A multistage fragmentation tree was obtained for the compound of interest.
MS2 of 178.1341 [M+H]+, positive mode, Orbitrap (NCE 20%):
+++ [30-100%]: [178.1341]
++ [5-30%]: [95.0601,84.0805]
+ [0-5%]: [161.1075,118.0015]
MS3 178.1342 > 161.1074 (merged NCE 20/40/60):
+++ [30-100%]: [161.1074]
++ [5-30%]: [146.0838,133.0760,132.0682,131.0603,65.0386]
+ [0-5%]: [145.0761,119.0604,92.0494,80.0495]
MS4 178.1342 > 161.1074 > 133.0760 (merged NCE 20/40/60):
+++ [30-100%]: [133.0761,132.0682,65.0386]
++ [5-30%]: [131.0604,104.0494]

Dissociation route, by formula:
C10H16N3+ -(H3N)-> C10H13N2+ -(C2H4)-> C8H9N2+
formula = C10H15N3
class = Organic nitrogen compounds > Organonitrogen compounds > Amines
smiles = Cc1nccnc1N1CCCCC1
name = Modaline
